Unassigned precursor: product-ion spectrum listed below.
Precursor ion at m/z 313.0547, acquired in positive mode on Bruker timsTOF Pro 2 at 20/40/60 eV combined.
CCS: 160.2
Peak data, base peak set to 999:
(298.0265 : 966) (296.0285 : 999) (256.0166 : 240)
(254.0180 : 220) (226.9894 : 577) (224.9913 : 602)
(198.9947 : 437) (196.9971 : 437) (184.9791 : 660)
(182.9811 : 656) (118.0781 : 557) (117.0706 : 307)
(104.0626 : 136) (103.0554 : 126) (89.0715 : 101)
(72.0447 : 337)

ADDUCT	[M+H]+
NEUTRAL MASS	312.0473
PRECURSOR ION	C13H18BrN2O2+
FRAGMENTS	296.0285 C13H15BrNO2+; 224.9913 C10H10BrO+; 182.9811 C8H8Br+
NEUTRAL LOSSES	H3N (ammonia) to 296.0285
FORMULA	C13H17BrN2O2
RDBE	6
GROUPS	amide; benzene ring; aryl bromide
SMILES	Cc1cc(CCC(=O)NCCC(N)=O)ccc1Br
